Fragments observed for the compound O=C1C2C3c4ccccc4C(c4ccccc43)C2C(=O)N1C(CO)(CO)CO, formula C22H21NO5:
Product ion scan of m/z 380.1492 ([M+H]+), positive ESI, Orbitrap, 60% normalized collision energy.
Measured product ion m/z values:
69.033: 7
91.054: 5
98.023: 9
108.044: 5
110.023: 25
110.060: 5
136.039: 100
138.055: 10
148.039: 4
154.049: 6
166.049: 5
184.060: 20
